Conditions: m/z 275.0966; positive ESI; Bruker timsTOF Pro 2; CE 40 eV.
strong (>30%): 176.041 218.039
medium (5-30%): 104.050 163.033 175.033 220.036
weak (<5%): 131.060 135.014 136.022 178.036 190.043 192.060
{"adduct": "[M+H]+", "precursor_ion": "C13H15N4OS+", "fragments": "218.039 C10H8N3OS+, 192.060 C9H10N3S+, 176.041 C9H8N2S+, 175.033 C9H7N2S+, 163.033 C8H7N2S+", "formula": "C13H14N4OS", "smiles": "O=C(NCc1nc(-c2ccncc2)cs1)NC1CC1"}
